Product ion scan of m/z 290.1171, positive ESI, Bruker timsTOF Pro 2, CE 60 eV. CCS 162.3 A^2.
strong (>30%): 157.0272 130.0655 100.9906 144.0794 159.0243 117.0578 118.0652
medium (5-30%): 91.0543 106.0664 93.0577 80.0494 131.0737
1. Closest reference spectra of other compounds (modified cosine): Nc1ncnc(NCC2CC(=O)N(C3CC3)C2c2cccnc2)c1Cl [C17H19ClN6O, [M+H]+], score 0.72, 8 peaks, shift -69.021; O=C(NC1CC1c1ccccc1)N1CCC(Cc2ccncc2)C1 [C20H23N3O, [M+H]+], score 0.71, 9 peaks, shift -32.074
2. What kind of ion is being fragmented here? [M+H]+
3. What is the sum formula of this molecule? C14H16ClN5
4. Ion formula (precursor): C14H17ClN5+
5. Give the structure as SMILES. c1cc(CC2CCN(c3ncnc(N)c3Cl)C2)ccn1
6. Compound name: 5-chloro-6-{3-[(pyridin-4-yl)methyl]pyrrolidin-1-yl}pyrimidin-4-amine
